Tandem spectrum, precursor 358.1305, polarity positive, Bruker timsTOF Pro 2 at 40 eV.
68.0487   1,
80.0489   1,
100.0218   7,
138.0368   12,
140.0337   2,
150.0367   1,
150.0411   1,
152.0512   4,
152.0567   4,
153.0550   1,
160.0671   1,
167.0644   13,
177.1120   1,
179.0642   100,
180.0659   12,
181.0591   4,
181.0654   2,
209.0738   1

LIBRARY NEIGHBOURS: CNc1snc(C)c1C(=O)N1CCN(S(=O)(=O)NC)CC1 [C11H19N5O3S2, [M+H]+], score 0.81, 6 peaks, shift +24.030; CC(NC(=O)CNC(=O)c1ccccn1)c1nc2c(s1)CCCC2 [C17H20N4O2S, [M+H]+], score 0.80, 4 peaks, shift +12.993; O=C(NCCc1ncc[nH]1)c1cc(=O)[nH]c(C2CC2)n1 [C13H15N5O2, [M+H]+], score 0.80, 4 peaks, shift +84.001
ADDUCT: [M+Na]+
NEUTRAL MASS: 335.1416
FORMULA: C15H21N5O2S
FRAGMENTS: 179.0642 C9H11N2S+, 167.0644 C8H11N2S+, 138.0368 C7H8NS+
SMILES: CCc1nc(CN2CCC(NC(C)=O)(c3nc(C)cs3)C2)no1
